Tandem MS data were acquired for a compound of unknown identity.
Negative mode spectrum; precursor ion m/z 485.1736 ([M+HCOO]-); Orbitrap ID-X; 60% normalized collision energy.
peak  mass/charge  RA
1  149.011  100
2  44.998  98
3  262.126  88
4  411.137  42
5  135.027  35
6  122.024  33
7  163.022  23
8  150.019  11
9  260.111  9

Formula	C24H28N2O4S
Smiles	CC1CCN(C(=O)c2cc3c(s2)CCC(C(=O)Nc2ccc4c(c2)OCCO4)C3)CC1
